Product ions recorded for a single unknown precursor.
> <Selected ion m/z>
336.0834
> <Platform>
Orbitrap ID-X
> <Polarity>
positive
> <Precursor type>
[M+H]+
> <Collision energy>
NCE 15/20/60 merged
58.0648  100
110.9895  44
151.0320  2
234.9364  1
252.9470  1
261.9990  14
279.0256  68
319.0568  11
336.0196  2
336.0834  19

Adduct [M+H]+ -> M = 336.0834 - 1.0073 = 335.0761 Da
44 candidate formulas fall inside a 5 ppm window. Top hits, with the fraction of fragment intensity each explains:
C15H17N3O2S2 -0.3 ppm, 99%
C14H19ClFNO3S +0.9 ppm, 93%
C13H11F2N7S -1.0 ppm, 81%
C13H19FNO4PS +1.4 ppm, 93%
The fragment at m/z 261.9990 argues against C14H19ClFNO3S, since only C15H17N3O2S2 gives a fit, namely C12H8NO2S2+.
Fragment-based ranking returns C15H17N3O2S2; error = -0.3 ppm, RDBE = 9.
Taking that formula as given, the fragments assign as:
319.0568 C15H15N2O2S2+, loss of ammonia (H3N)
279.0256 C12H11N2O2S2+, loss of C3H7N
261.9990 C12H8NO2S2+, loss of C3H10N2
110.9895 C5H3OS+, loss of C10H15N3OS
58.0648 C3H8N+, loss of C12H10N2O2S2
Our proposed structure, CCN1CCc2c(sc(NC(=O)c3cccs3)c2C(N)=O)C1, matches the formula C15H17N3O2S2.
